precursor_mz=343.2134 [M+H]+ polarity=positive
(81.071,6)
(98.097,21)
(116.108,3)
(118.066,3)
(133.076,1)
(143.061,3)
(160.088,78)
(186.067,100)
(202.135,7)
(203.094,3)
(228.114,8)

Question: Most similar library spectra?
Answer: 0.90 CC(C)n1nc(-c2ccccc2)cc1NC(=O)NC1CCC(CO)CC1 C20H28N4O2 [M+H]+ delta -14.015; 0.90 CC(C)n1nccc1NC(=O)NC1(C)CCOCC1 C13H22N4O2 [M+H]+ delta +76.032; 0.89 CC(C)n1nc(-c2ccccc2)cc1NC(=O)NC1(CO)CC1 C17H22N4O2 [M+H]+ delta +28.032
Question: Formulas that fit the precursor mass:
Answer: C19H26N4O2 (+1.6 ppm), C17H31N2O3P (-3.2 ppm), C11H30N6O4S (+3.5 ppm), C17H25F3N4 (+8.7 ppm), C14H24F2N8 (-9.0 ppm); 33 CHNOPSFCl formulas within 10 ppm
Question: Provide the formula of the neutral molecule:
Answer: C19H26N4O2
Question: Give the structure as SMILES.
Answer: CC(C)n1nc(-c2ccccc2)cc1NC(=O)NC1CCCCC1O
Question: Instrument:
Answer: Bruker timsTOF Pro 2
Question: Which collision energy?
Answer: 40 eV
Question: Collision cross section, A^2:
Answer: 190.7
